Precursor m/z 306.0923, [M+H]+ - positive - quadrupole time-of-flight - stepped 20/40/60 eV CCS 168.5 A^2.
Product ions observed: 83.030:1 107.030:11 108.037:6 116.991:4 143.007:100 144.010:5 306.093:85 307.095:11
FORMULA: C14H13ClFN5
SMILES: CN(C)c1ncnc2c1ncn2Cc1ccc(F)c(Cl)c1
